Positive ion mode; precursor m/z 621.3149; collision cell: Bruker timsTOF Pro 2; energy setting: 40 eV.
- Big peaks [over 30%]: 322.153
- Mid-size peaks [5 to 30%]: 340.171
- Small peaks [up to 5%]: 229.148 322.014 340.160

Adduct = [2M+Na]+
Formula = C17H21N3O2
Precursor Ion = C34H42N6NaO4+
Fragments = 322.153 C17H21N3NaO2+
